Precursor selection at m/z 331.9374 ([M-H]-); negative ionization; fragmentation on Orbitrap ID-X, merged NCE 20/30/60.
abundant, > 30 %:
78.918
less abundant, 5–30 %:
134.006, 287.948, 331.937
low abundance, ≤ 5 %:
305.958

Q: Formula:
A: C14H8BrNO2S
Q: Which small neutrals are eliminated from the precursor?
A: CO2 (carbon dioxide) to 287.948
Q: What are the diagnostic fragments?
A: 78.918 = bromide
Q: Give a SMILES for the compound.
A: OC(=O)c1ccc2nc(-c3ccccc3Br)sc2c1
